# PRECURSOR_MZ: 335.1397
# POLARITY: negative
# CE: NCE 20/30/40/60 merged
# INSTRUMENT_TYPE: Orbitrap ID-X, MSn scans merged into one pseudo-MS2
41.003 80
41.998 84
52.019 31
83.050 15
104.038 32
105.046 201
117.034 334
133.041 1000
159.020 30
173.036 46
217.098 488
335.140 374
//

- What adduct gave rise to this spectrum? [M-H]-
- Candidate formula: C20H20N2O3
- SMILES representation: O=C(Nc1ccc(NC(=O)CC(C)C)cc1)c1cc2ccccc2o1
